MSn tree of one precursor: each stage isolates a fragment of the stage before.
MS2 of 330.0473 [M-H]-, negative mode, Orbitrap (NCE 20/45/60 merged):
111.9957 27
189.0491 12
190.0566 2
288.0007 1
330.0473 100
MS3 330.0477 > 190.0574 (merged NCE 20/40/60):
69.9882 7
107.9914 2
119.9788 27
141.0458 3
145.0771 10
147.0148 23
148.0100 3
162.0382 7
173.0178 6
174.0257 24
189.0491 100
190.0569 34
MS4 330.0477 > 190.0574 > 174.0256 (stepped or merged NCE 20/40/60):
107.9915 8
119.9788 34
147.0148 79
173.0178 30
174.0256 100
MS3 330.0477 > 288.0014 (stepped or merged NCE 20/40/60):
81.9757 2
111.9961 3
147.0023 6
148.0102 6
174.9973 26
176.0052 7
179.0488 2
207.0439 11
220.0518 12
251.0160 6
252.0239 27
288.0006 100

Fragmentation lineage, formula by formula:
C16H13ClN3OS- -(C6H3ClNO)-> C10H10N2S- -(CH4)-> C9H6N2S-
C16H13ClN3OS- -(C3H6)-> C13H7ClN3OS-
Determine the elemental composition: C16H14ClN3OS. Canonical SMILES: CC1CCc2c(sc(NC(=O)c3cccnc3Cl)c2C#N)C1.
